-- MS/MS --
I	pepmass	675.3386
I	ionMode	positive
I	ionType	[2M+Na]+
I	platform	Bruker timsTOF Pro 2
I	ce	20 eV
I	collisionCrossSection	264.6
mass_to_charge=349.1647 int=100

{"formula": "C18H22N4O2", "fragments": "349.1647 C18H22N4NaO2+"}
